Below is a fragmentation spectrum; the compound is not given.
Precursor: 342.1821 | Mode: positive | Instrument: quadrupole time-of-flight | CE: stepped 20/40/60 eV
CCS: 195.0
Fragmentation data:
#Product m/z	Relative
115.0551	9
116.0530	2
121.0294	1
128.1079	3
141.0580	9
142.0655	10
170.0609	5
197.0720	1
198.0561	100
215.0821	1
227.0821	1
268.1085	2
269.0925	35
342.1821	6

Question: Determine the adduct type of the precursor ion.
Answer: [M+H]+
Question: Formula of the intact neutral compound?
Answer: C19H23N3O3
Question: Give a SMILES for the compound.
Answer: CCC(C)NC(=O)CCNC(=O)c1ccc(Oc2cccnc2)cc1
Question: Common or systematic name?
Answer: N-(butan-2-yl)-3-{[4-(pyridin-3-yloxy)phenyl]formamido}propanamide
